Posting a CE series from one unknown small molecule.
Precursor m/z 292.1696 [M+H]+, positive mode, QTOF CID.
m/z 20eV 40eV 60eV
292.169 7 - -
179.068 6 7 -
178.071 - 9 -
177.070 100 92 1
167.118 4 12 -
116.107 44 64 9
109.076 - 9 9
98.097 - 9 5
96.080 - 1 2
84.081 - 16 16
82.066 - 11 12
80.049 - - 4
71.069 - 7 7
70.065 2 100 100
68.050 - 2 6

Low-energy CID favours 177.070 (C6H13N2O2S+), whereas high-energy CID favours 70.065 (C4H8N+).
Top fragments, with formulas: 177.070 C6H13N2O2S+, 116.107 C6H14NO+, 84.081 C5H10N+, 82.066 C5H8N+, 70.065 C4H8N+. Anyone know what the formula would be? C12H25N3O3S. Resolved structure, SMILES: CNCC1CCCN1S(=O)(=O)N1CC(C)OCC1C.
